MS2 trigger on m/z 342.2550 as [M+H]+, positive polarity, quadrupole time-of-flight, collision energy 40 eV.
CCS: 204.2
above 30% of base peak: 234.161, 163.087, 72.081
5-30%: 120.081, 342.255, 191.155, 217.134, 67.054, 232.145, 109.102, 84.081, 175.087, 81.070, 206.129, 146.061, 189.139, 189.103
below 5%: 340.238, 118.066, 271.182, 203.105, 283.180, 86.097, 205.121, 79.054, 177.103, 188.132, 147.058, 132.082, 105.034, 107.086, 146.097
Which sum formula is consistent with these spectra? C21H31N3O. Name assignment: N-(1,1-dicyclopropylethyl)-4-(4-ethylpiperazin-1-yl)benzamide. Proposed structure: CCN1CCN(c2ccc(C(=O)NC(C)(C3CC3)C3CC3)cc2)CC1.
